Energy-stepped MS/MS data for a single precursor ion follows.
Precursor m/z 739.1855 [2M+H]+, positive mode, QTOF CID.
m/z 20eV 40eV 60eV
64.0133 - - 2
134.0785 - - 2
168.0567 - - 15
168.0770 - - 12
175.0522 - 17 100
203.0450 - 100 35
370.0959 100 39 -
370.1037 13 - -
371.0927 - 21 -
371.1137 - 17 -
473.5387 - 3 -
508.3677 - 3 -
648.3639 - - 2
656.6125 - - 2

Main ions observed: 370.0959 C19H17ClN3O3+, 203.0450 C10H7N2O3+, 168.0567 C9H11ClN+
Write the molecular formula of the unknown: C19H16ClN3O3
Predicted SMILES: N1(C(=O)Cn2c(=O)[nH]c3ccccc3c2=O)CCc2c(Cl)cccc2C1
